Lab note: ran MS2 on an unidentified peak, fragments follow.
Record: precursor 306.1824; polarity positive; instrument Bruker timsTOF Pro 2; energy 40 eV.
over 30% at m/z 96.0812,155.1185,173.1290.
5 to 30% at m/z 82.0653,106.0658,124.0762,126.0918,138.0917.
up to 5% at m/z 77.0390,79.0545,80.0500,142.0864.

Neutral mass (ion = [M+H]+): 306.1824 - 1.0073 = 305.1751 Da.
Candidates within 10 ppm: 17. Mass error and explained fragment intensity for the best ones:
C16H23N3O3 +3.9 ppm, 100%
C10H24N7O2P +7.3 ppm, 100%
C9H20FN9O2 +8.9 ppm, 100%
Equal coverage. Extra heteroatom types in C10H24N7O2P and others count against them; C16H23N3O3 stands (+3.9 ppm, RDBE 7).
Peak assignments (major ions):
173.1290 C8H17N2O2+, loss of C8H7NO
155.1185 C8H15N2O+, loss of C8H9NO2
124.0762 C7H10NO+, loss of C9H14N2O2
106.0658 C7H8N+, loss of C9H16N2O3
96.0812 C6H10N+, loss of C10H14N2O3
The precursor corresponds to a C16H23N3O3 species with structure C1CN(C(=O)c2[nH]ccc2C2CC2)CC(O)(CC(=O)NC)C1.
Isomers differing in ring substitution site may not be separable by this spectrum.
